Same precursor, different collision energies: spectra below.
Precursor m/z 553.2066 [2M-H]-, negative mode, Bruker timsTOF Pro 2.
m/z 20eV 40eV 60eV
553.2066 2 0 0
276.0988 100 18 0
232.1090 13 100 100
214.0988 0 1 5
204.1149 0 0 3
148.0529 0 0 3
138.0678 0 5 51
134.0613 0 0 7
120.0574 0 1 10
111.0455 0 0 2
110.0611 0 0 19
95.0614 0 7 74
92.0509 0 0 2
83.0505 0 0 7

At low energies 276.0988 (C13H14N3O4-) dominates the spectrum; 232.1090 (C12H14N3O2-) does so at high energies.
Q: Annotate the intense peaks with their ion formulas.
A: 276.0988 C13H14N3O4-; 232.1090 C12H14N3O2-; 138.0678 C6H8N3O-; 120.0574 C6H6N3-; 110.0611 C6H8NO-; 95.0614 C5H7N2-
Q: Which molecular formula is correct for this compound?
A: C13H15N3O4
Q: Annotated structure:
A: CCc1cc(C(=O)NCc2cc(C)c(C(=O)O)o2)n[nH]1
Q: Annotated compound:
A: 5-{[(5-ethyl-1H-pyrazol-3-yl)formamido]methyl}-3-methylfuran-2-carboxylic acid
